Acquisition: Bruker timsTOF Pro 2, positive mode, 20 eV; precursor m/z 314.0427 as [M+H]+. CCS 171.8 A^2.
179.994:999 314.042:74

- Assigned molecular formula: C15H11N3OS2
- Double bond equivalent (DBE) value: 12
- Which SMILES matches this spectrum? Cc1ccn(Cc2csc(-c3ccsc3)n2)c(=O)c1C#N
- Name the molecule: 4-methyl-2-oxo-1-{[2-(thiophen-3-yl)-1,3-thiazol-4-yl]methyl}-1,2-dihydropyridine-3-carbonitrile
